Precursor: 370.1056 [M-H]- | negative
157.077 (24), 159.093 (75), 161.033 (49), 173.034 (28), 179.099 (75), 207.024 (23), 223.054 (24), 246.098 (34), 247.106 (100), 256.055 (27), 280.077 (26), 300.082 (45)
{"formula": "C13H20F3N3O4S", "precursor_ion": "C13H19F3N3O4S-", "smiles": "CC(C)(CO)CNc1ncc(S(=O)(=O)NCCO)cc1C(F)(F)F", "instrument": "Bruker timsTOF Pro 2", "collision_energy": "40 eV", "ccs": "181.6"}
